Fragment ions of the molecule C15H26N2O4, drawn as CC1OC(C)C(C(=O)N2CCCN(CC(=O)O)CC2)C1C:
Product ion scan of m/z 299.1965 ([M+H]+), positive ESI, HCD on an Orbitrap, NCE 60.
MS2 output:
strong (>30%): 97.065 113.107
medium (5-30%): 41.038 43.018 56.049 58.065 67.054 69.070 70.065 79.054 85.076 88.075 95.085 116.070 159.113
weak (<5%): 84.080
